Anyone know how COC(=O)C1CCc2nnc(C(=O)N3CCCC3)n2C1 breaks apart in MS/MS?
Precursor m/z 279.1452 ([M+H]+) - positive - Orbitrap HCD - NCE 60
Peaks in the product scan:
55.0542,100.0; 98.0600,49.2; 70.0650,9.0; 166.0613,7.7; 56.0130,6.9; 55.0178,6.1; 150.0663,4.9; 65.0385,3.2
